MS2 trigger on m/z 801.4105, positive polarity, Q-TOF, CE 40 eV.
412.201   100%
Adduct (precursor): [2M+Na]+. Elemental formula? C24H27N3O2. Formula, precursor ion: C48H54N6NaO4+. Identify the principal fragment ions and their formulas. 412.201 C24H27N3NaO2+.
